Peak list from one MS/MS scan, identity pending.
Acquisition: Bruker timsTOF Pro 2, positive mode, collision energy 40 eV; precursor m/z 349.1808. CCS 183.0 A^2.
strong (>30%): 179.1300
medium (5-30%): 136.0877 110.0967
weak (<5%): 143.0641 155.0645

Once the [M+H]+ adduct is accounted for, M = 349.1808 - 1.0073 = 348.1735 Da.
Accurate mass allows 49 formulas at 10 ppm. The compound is C16H24N6OS (+0.8 ppm, 8 rings plus double bonds).
Fragment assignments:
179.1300 C9H15N4+, loss of C7H10N2OS
136.0877 C7H10N3+, loss of C9H15N3OS
110.0967 C7H12N+, loss of C9H13N5OS
Parts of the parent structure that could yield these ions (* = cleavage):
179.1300 *CN1CCCC(Cn2cncn2)C1
110.0967 *CC1CCCN(C*)C1
Record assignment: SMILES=CCc1nc(NC(=O)CN2CCCC(Cn3cncn3)C2)sc1C; formula=C16H24N6OS
